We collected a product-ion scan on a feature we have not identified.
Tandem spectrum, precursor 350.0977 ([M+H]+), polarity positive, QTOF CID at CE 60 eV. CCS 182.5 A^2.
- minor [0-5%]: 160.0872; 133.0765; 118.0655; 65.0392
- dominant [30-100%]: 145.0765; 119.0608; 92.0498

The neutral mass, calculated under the [M+H]+ assumption, is 350.0977 - 1.0073 = 349.0904 Da.
With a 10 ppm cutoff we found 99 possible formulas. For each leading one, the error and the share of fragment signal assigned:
C16H14ClF2N5 -0.4 ppm, 100%
C15H15N3O7 -1.7 ppm, 100%
C16H16FN3O3S +2.2 ppm, 100%
C12H15N9S2 +3.6 ppm, 100%
Coverage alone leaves C16H16FN3O3S and C15H15N3O7 tied. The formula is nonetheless C16H16FN3O3S (+2.2 ppm, RDBE 10).
Reading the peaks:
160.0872 C9H10N3+, loss of C7H7FO3S
145.0765 C9H9N2+, loss of C7H8FNO3S
133.0765 C8H9N2+, loss of C8H8FNO3S
119.0608 C7H7N2+, loss of C9H10FNO3S
Assign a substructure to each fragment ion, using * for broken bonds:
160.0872 *NCc1cn2ccc(C)cc2n1
145.0765 *Cc1cn2ccc(C)cc2n1
133.0765 *c1cn2ccc(C)cc2n1
119.0608 *c1ccn2cc(*)nc2c1
The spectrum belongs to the C16H16FN3O3S compound COc1ccc(S(=O)(=O)NCc2cn3ccc(C)cc3n2)cc1F.
